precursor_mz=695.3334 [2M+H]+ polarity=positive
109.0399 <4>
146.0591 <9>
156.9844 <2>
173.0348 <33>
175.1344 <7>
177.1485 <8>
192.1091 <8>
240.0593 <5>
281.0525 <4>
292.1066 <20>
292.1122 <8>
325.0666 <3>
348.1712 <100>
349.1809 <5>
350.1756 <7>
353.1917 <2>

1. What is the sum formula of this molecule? C21H21N3O2
2. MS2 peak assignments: 348.1712 C21H22N3O2+, 292.1066 C17H14N3O2+, 173.0348 C9H5N2O2+
3. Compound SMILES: CC(C)(C)c1ccc2c(c1)CCN2C(=O)c1n[nH]c(=O)c2ccccc12
4. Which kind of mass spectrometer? Bruker timsTOF Pro 2
5. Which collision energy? 60 eV
6. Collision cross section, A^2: 244.6
